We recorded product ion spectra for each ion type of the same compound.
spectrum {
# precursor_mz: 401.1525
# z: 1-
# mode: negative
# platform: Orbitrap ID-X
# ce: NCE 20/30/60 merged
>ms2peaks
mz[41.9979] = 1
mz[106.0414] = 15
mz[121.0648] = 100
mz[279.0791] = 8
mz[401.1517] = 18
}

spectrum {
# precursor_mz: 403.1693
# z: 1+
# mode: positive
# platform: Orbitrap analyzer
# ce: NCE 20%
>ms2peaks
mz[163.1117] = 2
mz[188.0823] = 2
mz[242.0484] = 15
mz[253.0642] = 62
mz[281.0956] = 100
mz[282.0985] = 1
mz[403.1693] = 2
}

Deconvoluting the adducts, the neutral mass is 402.1598 from 401.1525 as [M-H]-, 402.1620 from 403.1693 as [M+H]+.
So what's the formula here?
C21H26N2O4S
Major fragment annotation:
from the [M+H]+ precursor, 281.0956 C13H17N2O3S+; 253.0642 C11H13N2O3S+
Structure, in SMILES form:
C1(c2ccc(S(=O)(=O)NCCCOc3ccc(CC)cc3)cc2)CNC(=O)C1
